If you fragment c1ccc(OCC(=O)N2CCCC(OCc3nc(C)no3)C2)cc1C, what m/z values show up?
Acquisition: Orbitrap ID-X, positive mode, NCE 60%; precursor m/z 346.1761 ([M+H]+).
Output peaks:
medium: 44.049 68.049 69.044 70.065 82.065 83.073 95.049 97.088
tall: 84.080 91.054 93.070 96.080 109.064 112.112 119.060 121.064
